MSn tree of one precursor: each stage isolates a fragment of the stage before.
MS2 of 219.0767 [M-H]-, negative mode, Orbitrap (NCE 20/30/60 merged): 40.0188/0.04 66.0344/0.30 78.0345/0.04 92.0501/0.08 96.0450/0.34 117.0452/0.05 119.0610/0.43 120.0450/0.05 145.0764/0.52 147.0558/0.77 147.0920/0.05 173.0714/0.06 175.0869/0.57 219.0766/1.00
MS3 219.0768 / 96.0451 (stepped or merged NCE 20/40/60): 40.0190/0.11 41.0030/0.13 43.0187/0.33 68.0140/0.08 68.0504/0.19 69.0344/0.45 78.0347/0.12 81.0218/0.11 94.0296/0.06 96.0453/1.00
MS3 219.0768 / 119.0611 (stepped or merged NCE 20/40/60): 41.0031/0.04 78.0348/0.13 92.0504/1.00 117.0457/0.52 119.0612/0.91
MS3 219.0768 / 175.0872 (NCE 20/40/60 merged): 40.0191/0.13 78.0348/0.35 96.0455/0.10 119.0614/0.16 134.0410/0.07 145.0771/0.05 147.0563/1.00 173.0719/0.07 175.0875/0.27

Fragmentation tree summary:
C11H11N2O3-, minus C6H5NO2 gives C5H6NO-
C11H11N2O3-, minus C4H4O3 gives C7H7N2-
C11H11N2O3-, minus CO2 gives C10H11N2O-
{"formula": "C11H12N2O3", "smiles": "n1ccc(C(=O)N2CCCC2C(=O)O)cc1", "name": "1-(pyridine-4-carbonyl)pyrrolidine-2-carboxylic acid"}
